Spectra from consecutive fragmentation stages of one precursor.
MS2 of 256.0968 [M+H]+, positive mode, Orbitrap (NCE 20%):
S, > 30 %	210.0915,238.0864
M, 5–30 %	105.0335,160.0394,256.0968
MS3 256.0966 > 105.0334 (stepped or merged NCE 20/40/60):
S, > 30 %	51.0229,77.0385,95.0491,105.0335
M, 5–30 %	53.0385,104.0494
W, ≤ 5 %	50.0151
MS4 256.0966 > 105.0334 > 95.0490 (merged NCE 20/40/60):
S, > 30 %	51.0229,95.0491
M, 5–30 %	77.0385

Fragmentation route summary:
C15H14NO3+ -(C8H9NO2)-> C7H5O+
Question: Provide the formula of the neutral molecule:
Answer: C15H13NO3
Question: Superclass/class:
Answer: Benzene and substituted derivatives / Benzophenones
Question: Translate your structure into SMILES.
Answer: Nc1c(CC(=O)O)cccc1C(=O)c1ccccc1
Question: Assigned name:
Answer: Amfenac
